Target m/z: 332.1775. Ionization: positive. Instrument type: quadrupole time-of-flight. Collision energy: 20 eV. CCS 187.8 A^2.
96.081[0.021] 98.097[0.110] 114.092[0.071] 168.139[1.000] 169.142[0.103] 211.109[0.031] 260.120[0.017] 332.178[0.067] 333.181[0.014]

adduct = [M+H]+
formula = C18H22FN3O2
groups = tertiary amine, benzene ring, piperidine, aryl fluoride
smiles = Fc1ccc(-c2nnc(CN3CCC(OCC4CC4)CC3)o2)cc1
